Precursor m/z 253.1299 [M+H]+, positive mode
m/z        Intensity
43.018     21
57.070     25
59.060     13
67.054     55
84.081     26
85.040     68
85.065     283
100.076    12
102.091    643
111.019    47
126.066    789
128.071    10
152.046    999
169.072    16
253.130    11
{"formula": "C11H16N4O3", "fragments": "152.046 C6H6N3O2+, 126.066 C5H8N3O+, 102.091 C5H12NO+, 85.065 C5H9O+, 85.040 C3H5N2O+, 67.054 C5H7+", "rdbe": "6", "smiles": "COc1cc(NC(=O)NCC2CCCO2)ncn1", "name": "1-(6-methoxypyrimidin-4-yl)-3-[(oxolan-2-yl)methyl]urea", "instrument": "Orbitrap ID-X", "collision_energy": "NCE 30"}
